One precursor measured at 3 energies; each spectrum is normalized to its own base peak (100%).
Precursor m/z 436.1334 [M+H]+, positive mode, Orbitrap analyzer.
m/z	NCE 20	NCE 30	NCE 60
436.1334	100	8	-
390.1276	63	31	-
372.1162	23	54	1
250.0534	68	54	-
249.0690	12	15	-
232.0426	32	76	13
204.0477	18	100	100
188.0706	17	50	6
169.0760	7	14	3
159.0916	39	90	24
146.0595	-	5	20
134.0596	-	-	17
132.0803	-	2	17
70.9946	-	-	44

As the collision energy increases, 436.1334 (C23H22N3O4S+) gives way to 204.0477 (C11H10NOS+) as the dominant ion.
Fragment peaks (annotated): 390.1276 C22H20N3O2S+; 372.1162 C22H18N3OS+; 249.0690 C12H13N2O2S+; 232.0426 C12H10NO2S+; 204.0477 C11H10NOS+; 188.0706 C11H10NO2+; 169.0760 C11H9N2+; 159.0916 C10H11N2+
What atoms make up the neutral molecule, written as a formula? C23H21N3O4S
Top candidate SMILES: COc1cccc(-c2nc(CC(=O)NC(Cc3c[nH]c4ccccc34)C(=O)O)cs2)c1
